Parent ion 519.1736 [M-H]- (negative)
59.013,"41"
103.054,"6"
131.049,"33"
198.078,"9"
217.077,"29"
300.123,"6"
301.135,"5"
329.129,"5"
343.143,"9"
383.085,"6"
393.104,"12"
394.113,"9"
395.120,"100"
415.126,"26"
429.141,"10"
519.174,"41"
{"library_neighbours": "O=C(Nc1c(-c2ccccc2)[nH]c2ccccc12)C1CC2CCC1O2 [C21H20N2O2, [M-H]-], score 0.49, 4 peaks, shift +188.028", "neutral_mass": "520.1821", "formula": "C26H27F3N2O6", "precursor_ion": "C26H26F3N2O6-", "fragments": "131.049 C9H7O-, 103.054 C8H7-, 59.013 C2H3O2-", "class": "Indoles and derivatives / N-alkylindoles", "smiles": "CC(C)(CO)c1cc2cc(NC(=O)C3(c4ccc5c(c4)OC(F)(F)O5)CC3)c(F)cc2n1CC(O)CO", "name": "Tezacaftor", "instrument": "Orbitrap ID-X", "collision_energy": "merged NCE 20/30/60"}
